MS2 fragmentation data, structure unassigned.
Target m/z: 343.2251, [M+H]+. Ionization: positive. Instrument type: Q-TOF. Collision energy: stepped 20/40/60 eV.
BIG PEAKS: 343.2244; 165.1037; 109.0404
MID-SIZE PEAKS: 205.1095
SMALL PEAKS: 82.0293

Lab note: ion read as [M+H]+, so M = 343.2251 - 1.0073 = 342.2178 Da.
A 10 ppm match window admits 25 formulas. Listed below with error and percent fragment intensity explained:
C15H27FN6O2 -0.4 ppm, 100%
C16H31N4O2P -1.9 ppm, 100%
C18H26N6O +3.0 ppm, 100%
Coverage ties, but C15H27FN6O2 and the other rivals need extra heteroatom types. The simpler C18H26N6O is right (+3.0 ppm; RDBE 9).
Fragment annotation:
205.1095 C10H13N4O+, loss of C8H14N2
165.1037 C9H13N2O+, loss of C9H14N4
109.0404 C5H5N2O+, loss of C13H22N4
Q: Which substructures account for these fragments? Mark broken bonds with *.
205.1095 *C(=O)N1CCCC(c2ccnc(N)n2)C1
165.1037 *C(=O)c1cnn(CCCC)c1C
109.0404 *C(=O)c1cnn(*)c1C
The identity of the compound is CCCCn1ncc(C(=O)N2CCCC(c3ccnc(N)n3)C2)c1C, formula C18H26N6O.
